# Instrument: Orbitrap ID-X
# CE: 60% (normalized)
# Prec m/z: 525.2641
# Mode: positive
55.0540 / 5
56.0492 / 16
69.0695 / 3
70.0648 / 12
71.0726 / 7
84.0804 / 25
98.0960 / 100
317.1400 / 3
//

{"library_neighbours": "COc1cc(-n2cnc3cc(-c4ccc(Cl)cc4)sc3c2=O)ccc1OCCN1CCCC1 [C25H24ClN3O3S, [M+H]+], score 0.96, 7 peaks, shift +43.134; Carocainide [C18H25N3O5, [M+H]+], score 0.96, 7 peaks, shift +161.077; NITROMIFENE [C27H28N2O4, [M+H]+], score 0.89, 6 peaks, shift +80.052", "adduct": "[M+H]+", "neutral_mass": "524.2570", "formula": "C27H36N6O3S", "fragments": "98.0960 C6H12N+, 84.0804 C5H10N+, 71.0726 C4H9N+, 70.0648 C4H8N+, 56.0492 C3H6N+, 55.0540 C4H7+", "diagnostic_ions": "70.0648 = pyrrolinium (proline/pyrrolidine immonium)", "class": "Benzenesulfonamides", "smiles": "Cc1cnc(Nc2ccc(OCCN3CCCC3)cc2)nc1Nc1cccc(S(=O)(=O)NC(C)(C)C)c1", "name": "Fedratinib"}
